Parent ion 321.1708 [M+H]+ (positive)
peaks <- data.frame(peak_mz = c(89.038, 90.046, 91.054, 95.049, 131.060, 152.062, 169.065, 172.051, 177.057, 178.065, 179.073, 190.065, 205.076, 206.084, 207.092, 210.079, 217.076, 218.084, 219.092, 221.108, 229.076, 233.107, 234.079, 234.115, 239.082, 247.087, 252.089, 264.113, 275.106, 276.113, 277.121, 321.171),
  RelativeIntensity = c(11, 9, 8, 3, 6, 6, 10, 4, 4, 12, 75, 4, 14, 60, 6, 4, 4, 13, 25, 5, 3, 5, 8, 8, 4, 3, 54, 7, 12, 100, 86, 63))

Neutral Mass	320.1637
Formula	C19H20N4O
Diagnostic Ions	91.054 = benzyl/tropylium
Groups	lactam, tertiary amine, benzene ring, imidazole
Smiles	CN(C)Cc1ccc(-c2nc3cccc4c3n2CCNC4=O)cc1
Instrument	Orbitrap ID-X, MSn scans merged into one pseudo-MS2
Collision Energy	NCE 20/40/45/60 merged
